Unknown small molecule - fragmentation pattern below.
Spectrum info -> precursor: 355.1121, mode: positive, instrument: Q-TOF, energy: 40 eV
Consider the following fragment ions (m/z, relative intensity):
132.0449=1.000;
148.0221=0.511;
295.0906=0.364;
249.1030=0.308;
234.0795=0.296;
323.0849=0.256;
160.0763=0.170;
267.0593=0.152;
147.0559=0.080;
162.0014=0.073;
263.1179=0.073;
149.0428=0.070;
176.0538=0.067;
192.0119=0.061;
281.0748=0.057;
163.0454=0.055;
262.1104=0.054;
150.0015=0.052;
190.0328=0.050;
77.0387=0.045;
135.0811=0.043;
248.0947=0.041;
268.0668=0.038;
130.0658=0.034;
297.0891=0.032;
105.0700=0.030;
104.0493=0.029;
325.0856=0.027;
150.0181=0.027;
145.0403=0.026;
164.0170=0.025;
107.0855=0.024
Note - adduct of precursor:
[M+H]+
State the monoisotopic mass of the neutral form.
354.1038
Write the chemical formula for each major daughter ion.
295.0906 C17H15N2OS+; 249.1030 C16H13N2O+; 234.0795 C15H10N2O+
Neutral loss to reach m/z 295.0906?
C2H4O2
Substructure-indicative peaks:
77.0387 = phenyl
Which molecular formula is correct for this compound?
C19H18N2O3S
Ring/double-bond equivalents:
12
Top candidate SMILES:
COC(=O)CSc1nc2ccccc2c(=O)n1-c1cccc(C)c1C
